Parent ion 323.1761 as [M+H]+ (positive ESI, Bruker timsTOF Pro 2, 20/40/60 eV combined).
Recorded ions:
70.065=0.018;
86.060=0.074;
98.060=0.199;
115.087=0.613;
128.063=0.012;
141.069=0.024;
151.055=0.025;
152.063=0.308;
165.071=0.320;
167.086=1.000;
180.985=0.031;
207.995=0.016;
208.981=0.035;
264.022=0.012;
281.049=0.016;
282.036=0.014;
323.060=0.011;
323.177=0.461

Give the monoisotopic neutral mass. 322.1681
Elemental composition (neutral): C20H22N2O2
Annotate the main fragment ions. 167.086 C13H11+; 165.071 C13H9+; 115.087 C5H11N2O+; 98.060 C5H8NO+; 86.060 C4H8NO+
Translate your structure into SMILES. NC(=O)C1CCN(C(=O)CC(c2ccccc2)c2ccccc2)C1
